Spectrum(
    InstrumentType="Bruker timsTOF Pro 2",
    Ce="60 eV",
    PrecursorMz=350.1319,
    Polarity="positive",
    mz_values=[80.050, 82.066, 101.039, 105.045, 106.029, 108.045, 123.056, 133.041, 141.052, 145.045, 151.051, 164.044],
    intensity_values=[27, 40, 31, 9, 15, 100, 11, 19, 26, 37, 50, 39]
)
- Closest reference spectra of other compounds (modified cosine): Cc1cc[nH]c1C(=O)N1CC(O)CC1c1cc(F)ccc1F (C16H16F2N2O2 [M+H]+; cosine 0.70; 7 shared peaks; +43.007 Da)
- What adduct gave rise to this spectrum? [M+H]+
- Give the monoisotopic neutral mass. 349.1238
- Which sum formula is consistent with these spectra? C17H17F2N3O3
- Assign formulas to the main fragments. 164.044 C7H6N3O2+; 151.051 C7H7N2O2+; 145.045 C10H6F+; 141.052 C8H7F2+; 108.045 C6H6NO+; 101.039 C8H5+; 82.066 C5H8N+; 80.050 C5H6N+
- What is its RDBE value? 10
- Which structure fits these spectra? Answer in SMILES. Cn1cc(C(N)=O)cc1C(=O)N1CC(O)CC1c1ccc(F)c(F)c1
